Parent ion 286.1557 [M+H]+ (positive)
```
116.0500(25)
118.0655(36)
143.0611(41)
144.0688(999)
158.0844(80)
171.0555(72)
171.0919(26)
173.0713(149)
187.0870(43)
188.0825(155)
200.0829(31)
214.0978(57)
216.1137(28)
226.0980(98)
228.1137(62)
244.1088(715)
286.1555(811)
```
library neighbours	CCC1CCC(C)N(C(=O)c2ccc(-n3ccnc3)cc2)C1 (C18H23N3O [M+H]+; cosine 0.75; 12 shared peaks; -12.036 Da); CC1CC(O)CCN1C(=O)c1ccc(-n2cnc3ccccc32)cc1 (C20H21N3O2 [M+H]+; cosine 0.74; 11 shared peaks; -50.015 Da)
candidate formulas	C9H19N9S (0.0 ppm), C11H22F3N3S (-0.8 ppm), C16H19N3O2 (+2.4 ppm), C13H23ClF3N (+4.6 ppm), C9H16FN9O (+7.9 ppm); 20 CHNOPSFCl formulas within 10 ppm
formula	C16H19N3O2
fragments	244.1088 C13H14N3O2+, 228.1137 C13H14N3O+, 226.0980 C13H12N3O+, 214.0978 C12H12N3O+, 188.0825 C10H10N3O+, 173.0713 C10H9N2O+, 171.0555 C10H7N2O+, 144.0688 C9H8N2+
rdbe	9
smiles	CC1COCC(C)N1C(=O)c1ccc(-n2ccnc2)cc1
instrument	Bruker timsTOF Pro 2
collision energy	40 eV
ccs	177.7
